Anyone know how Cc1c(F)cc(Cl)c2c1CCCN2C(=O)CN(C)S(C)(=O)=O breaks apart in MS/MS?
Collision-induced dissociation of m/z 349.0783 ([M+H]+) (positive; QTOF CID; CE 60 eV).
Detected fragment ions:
Intense	172.0326 / 122.0273 / 78.9855 / 164.0871 / 165.0944 / 164.0509 / 192.0828 / 198.0479
Moderate	228.0590 / 149.0635 / 193.0887 / 162.0714 / 150.0709 / 200.0632 / 199.0553 / 163.0793 / 176.0873 / 148.0567 / 200.0288 / 137.0645
